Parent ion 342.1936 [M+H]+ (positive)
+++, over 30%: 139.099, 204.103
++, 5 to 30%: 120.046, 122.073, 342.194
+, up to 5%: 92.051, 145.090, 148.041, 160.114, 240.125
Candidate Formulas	C16H28N3O3P (-1.5 ppm), C9H25FN9O2P (+3.0 ppm), C18H23N5O2 (+3.4 ppm), C13H29FN3O4P (-4.8 ppm), C15H24F5N3 (-8.0 ppm); 31 CHNOPSFCl formulas within 10 ppm
Formula	C18H23N5O2
Precursor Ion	C18H24N5O2+
Smiles	CC(C)(C)C(=O)Nc1ccccc1C(=O)NC1CCCn2ncnc21
Name	2-(2,2-dimethylpropanamido)-N-{5H,6H,7H,8H-[1,2,4]triazolo[1,5-a]pyridin-8-yl}benzamide
Instrument	Bruker timsTOF Pro 2
Collision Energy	stepped 20/40/60 eV
